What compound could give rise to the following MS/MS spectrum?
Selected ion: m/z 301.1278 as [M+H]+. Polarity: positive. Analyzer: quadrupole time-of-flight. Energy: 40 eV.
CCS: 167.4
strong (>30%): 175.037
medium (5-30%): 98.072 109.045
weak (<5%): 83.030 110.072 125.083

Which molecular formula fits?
C13H15F3N4O
Enter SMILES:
Cc1nc(CCNCc2cccc(OC(F)(F)F)c2)n[nH]1
